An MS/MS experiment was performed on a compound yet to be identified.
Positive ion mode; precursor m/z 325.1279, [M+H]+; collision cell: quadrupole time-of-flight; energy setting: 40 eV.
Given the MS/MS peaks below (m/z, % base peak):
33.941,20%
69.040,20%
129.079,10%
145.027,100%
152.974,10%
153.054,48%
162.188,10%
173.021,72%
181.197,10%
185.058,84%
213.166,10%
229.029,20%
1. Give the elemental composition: C15H15F3N4O
2. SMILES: O=C(c1ccc(C(F)F)c(F)c1)N1CCC(n2ccnn2)CC1
3. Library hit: 1-[4-(difluoromethyl)-3-fluorobenzoyl]-4-(1H-1,2,3-triazol-1-yl)piperidine
